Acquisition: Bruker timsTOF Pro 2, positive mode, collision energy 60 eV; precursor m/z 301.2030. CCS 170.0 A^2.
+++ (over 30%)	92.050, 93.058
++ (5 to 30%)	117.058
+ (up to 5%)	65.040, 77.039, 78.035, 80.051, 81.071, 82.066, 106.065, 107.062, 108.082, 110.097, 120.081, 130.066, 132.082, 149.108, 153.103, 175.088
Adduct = [M+H]+
Precursor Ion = C17H25N4O+
Fragments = 153.103 C8H13N2O+, 132.082 C9H10N+, 117.058 C8H7N+, 110.097 C7H12N+, 93.058 C6H7N+, 92.050 C6H6N+, 80.051 C5H6N+
Formula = C17H24N4O
Smiles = O=C(NC1CC12CCNCC2)N(Cc1ccccn1)C1CC1
